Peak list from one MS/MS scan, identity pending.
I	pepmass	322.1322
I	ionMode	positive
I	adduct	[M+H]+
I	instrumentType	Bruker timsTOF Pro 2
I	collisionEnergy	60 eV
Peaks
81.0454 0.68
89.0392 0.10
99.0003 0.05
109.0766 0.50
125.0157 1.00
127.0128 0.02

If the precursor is [M+H]+, then M = 322.1322 - 1.0073 = 321.1249 Da.
Formula: C16H20ClN3O2, +1.6 ppm, RDBE 8 (one of 45 candidates at 10 ppm).
Formulas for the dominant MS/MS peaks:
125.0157 C7H6Cl+, loss of C9H15N3O2; chlorobenzyl
109.0766 C6H9N2+, loss of C10H12ClNO2
89.0392 C7H5+, loss of C9H16ClN3O2
81.0454 C4H5N2+, loss of C12H16ClNO2
Here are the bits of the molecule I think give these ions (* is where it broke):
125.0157 *Cc1ccccc1Cl
109.0766 *Cc1nccn1CC
89.0392 *Cc1ccccc1*
Hit: 3-{[(2-chlorophenyl)methyl][(1-ethyl-1H-imidazol-2-yl)methyl]amino}propanoic acid, C16H20ClN3O2, CCn1ccnc1CN(CCC(=O)O)Cc1ccccc1Cl
